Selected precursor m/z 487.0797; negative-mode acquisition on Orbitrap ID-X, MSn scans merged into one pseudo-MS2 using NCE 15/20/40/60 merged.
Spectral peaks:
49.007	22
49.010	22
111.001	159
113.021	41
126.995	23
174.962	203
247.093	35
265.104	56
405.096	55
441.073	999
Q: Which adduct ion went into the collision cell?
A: [M+HCOO]-
Q: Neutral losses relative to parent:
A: CH2O2 (formic acid from the adduct) to 441.073
Q: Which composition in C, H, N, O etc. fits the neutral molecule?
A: C21H21ClF2O4S
Q: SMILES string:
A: O=S(=O)(c1ccc(Cl)cc1)C1(c2cc(F)ccc2F)CCC(CCC(=O)O)CC1
